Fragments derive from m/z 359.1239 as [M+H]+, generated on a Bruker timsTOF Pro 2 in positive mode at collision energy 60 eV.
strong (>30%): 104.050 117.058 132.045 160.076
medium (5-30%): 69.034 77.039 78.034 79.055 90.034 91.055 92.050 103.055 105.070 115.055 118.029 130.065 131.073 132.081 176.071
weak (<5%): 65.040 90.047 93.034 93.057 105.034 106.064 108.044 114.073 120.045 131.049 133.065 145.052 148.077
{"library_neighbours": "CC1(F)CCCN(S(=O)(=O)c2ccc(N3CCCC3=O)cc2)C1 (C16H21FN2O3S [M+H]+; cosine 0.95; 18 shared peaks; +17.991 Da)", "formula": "C16H20F2N2O3S", "fragments": "160.076 C10H10NO+, 132.045 C8H6NO+, 117.058 C8H7N+, 115.055 C9H7+, 104.050 C7H6N+", "diagnostic_ions": "77.039 = phenyl", "smiles": "CC1CN(S(=O)(=O)c2ccc(N3CCCC3=O)cc2)CCC1(F)F"}
